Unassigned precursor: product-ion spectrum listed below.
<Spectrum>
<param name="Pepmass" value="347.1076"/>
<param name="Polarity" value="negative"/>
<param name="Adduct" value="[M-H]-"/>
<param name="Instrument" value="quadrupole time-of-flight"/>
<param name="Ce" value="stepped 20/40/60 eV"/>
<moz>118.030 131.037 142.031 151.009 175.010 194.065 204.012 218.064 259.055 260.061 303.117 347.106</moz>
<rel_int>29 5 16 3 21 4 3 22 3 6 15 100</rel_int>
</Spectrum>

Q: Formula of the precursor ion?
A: C17H19N2O4S-
Q: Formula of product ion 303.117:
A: C16H19N2O2S-
Q: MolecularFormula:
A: C17H20N2O4S
Q: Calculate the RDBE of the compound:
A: 9
Q: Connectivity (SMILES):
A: C(C)(C)(NC(=O)c1csc(-c2ccc(OC(C)C)cc2)n1)C(=O)O
